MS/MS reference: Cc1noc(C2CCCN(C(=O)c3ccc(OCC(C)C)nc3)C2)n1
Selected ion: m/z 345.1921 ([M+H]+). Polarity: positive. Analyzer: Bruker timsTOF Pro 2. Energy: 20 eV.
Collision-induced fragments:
289.130(100) (C14H17N4O3+)
168.114(76) (C8H14N3O+)
122.024(48) (C6H4NO2+)
178.087(43) (C10H12NO2+)
345.193(41) (C18H25N4O3+)
194.093(4) (C9H12N3O2+)
Collision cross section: 187.6
